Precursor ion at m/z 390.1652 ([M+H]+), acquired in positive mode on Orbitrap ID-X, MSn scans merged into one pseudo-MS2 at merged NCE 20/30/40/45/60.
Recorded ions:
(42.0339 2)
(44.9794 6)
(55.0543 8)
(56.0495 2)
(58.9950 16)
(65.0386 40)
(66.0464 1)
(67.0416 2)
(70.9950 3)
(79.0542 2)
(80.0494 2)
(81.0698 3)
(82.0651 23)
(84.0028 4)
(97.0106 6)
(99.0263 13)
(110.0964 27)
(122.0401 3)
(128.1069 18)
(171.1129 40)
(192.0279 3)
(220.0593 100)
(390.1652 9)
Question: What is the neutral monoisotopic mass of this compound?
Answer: 389.1573
Question: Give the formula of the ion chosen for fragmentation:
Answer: C20H25FN3O2S+
Question: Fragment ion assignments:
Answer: 220.0593 C12H11FNS+; 171.1129 C8H15N2O2+; 128.1069 C7H14NO+; 110.0964 C7H12N+; 82.0651 C5H8N+; 81.0698 C6H9+; 65.0386 C5H5+; 55.0543 C4H7+
Question: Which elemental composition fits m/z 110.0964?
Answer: C7H12N+
Question: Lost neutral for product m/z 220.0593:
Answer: C8H14N2O2
Question: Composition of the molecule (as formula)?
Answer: C20H24FN3O2S
Question: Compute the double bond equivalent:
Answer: 10
Question: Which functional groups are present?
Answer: tertiary amine; carbamate; benzene ring; piperidine; thiazole; aryl fluoride
Question: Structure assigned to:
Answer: Ibiglustat
Question: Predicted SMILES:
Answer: CC(C)(NC(=O)OC1CN2CCC1CC2)c1csc(-c2ccc(F)cc2)n1
